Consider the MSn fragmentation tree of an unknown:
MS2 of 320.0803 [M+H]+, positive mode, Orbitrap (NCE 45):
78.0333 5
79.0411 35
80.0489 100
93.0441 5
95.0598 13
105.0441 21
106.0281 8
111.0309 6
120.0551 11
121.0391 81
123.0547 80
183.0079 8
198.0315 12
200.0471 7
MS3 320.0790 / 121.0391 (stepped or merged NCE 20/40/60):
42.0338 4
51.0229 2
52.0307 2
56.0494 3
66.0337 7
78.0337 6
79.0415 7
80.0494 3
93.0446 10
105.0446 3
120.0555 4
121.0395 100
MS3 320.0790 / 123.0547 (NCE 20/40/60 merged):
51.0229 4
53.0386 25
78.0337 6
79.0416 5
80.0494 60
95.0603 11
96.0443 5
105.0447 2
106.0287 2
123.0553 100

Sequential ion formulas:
C15H15ClN3O3+, minus C9H10ClNO2 gives C6H5N2O+
C15H15ClN3O3+, minus C9H8ClNO2 gives C6H7N2O+
Formula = C15H14ClN3O3
Smiles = COc1cc(Cl)c(C=NNC(=O)c2ccncc2)cc1OC
